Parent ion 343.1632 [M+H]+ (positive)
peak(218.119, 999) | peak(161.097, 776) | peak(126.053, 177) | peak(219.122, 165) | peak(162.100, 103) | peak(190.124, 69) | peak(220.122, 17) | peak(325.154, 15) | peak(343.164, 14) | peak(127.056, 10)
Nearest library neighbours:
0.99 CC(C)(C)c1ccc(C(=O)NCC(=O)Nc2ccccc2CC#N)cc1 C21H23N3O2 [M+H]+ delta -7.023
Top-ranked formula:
C17H21F3N2O2
What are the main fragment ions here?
218.119 C13H16NO2+, 126.053 C4H7F3N+
double_bond_equivalents:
7
Name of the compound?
4-tert-butyl-N-{2-oxo-2-[3-(trifluoromethyl)azetidin-1-yl]ethyl}benzamide
Structural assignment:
CC(C)(C)c1ccc(C(=O)NCC(=O)N2CC(C(F)(F)F)C2)cc1
Instrument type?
Bruker timsTOF Pro 2
Energy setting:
20 eV
CCS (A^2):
187.4
